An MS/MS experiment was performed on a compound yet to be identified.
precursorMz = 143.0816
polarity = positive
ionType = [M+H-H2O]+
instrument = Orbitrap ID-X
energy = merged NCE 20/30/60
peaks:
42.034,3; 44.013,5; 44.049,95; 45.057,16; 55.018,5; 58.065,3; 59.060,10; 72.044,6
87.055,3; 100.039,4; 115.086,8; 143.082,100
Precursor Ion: C6H11N2O2+
Fragments: 59.060 C2H7N2+; 45.057 C2H7N+; 44.049 C2H6N+
Formula: C6H12N2O3
Smiles: N(C)(C)NC(=O)CCC(=O)O
Name: Daminozide
